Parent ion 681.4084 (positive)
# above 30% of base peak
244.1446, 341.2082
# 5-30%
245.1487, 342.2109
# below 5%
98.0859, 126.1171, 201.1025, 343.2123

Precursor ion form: [2M+H]+. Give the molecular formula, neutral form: C18H24N6O. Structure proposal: Cc1nnc(CN2CCN(CCOc3ccc(C#N)cc3)CC2)n1C. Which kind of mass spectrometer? Bruker timsTOF Pro 2. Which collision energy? 20/40/60 eV combined. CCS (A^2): 248.1.
